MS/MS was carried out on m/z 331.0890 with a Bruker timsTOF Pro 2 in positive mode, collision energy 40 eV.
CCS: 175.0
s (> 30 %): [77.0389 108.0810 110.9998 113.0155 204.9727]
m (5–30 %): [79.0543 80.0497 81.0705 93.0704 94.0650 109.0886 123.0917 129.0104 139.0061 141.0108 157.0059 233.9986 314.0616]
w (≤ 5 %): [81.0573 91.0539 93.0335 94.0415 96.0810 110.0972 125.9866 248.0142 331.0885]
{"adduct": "[M+H]+", "formula": "C14H19ClN2O3S", "smiles": "COc1ccc(Cl)cc1S(=O)(=O)N1CC2CCC(N)C2C1"}
